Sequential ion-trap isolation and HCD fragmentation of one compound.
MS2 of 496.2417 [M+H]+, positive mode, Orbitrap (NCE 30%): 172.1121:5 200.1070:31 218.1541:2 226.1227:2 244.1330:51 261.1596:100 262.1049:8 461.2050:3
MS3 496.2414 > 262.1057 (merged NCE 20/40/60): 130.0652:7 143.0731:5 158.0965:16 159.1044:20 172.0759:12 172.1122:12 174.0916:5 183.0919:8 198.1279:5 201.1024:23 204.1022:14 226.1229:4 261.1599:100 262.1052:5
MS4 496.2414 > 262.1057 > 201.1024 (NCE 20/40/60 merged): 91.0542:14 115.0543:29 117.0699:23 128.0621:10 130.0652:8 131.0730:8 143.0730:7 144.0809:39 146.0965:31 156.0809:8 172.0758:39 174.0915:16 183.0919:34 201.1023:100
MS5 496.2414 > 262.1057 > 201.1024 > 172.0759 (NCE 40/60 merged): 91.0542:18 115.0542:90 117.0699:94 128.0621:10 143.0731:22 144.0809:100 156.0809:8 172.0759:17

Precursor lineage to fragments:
C25H33F3N3O4+ -(C13H18N2O2)-> C12H15F3NO2+
- Top-ranked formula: C25H32F3N3O4
- What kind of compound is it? Organoheterocyclic compounds > Indoles and derivatives > Indolecarboxylic acids and derivatives
- Any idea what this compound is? Silodosin
- Please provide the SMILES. CC(Cc1cc2c(c(C(N)=O)c1)N(CCCO)CC2)NCCOc1ccccc1OCC(F)(F)F
